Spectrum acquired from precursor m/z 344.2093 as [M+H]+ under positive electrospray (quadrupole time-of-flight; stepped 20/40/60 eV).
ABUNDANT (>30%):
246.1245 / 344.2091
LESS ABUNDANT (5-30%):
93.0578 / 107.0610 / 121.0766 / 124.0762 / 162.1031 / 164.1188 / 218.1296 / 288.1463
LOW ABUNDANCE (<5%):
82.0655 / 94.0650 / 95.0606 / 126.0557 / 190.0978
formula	C18H25N5O2
smiles	CC(C)(C)c1noc(CCC(=O)N2CCN(c3ccncc3)CC2)n1
